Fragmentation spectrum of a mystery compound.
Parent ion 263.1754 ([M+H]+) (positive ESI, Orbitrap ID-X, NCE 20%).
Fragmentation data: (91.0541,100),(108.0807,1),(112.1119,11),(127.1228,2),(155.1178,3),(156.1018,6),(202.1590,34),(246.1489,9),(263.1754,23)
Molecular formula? C15H22N2O2. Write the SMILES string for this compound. CC1(C)CC(N)CN(C(=O)OCc2ccccc2)C1.
